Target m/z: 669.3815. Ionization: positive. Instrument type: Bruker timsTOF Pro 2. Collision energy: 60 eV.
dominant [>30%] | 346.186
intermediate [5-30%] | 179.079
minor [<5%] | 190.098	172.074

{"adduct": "[2M+Na]+", "formula": "C15H25N5O3", "name": "3-{[4-(3-methyl-1,2,4-oxadiazol-5-yl)piperidine-1-carbonyl]amino}-N-(propan-2-yl)propanamide", "smiles": "Cc1noc(C2CCN(C(=O)NCCC(=O)NC(C)C)CC2)n1"}
